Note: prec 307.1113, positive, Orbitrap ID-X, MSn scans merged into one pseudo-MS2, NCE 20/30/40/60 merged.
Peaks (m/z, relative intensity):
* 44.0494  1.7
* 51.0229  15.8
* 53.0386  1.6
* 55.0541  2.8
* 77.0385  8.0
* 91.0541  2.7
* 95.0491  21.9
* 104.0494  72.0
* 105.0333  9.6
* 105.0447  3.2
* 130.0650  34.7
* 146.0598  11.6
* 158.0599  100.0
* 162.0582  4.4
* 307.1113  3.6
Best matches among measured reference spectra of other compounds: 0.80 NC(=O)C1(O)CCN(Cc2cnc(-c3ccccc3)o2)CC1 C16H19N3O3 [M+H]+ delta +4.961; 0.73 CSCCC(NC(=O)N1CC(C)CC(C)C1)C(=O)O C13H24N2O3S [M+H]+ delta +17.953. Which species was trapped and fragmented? [M+H]+. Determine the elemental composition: C15H18N2O3S. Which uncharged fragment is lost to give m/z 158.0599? C5H11NO2S. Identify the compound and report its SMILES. CN(Cc1cnc(-c2ccccc2)o1)C1CCS(=O)(=O)C1.
